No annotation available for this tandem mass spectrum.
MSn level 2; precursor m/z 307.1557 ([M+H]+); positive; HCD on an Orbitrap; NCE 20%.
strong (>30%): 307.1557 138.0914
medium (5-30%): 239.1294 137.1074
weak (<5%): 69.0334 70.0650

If [M+H]+ is correct, the neutral compound is 307.1557 - 1.0073 = 306.1484 Da.
Got 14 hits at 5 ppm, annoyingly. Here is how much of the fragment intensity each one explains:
C18H18N4O +1.2 ppm, 100%
C8H16F2N10O +2.5 ppm, 100%
C15H19FN4O2 -2.5 ppm, 63%
C10H22N6O3S +3.3 ppm, 100%
C16H23N2O2P -4.2 ppm, 100%
Coverage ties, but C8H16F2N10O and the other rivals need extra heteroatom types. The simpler C18H18N4O is right (+1.2 ppm; RDBE 12).
Annotated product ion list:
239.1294 C14H15N4+, loss of C4H4O
138.0914 C8H12NO+, loss of C10H7N3
137.1074 C8H13N2+, loss of C10H6N2O
70.0650 C4H8N+, loss of C14H11N3O
69.0334 C4H5O+, loss of C14H14N4
It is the C18H18N4O compound drawn as c1nc2ccccc2c(N2CCN(C(=O)C3CC3)CC2)c1C#N.
